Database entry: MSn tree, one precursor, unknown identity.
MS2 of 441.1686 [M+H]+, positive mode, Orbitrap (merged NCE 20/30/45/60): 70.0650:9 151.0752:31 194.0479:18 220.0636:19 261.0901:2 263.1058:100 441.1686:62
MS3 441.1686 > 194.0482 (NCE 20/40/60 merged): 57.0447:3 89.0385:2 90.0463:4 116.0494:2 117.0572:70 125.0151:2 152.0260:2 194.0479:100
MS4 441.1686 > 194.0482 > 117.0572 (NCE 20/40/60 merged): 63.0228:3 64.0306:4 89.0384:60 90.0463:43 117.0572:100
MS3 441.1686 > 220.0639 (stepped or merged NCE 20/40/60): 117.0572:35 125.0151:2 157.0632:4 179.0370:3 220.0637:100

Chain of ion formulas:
C23H26ClN4O3+ -(C14H17NO3)-> C9H9ClN3+ -(CH2ClN2)-> C8H7N+
C23H26ClN4O3+ -(C12H15NO3)-> C11H11ClN3+
FORMULA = C23H25ClN4O3
SMILES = COc1ccc(CC(=O)N2CCN(c3nccn3-c3cccc(Cl)c3)CC2)cc1OC
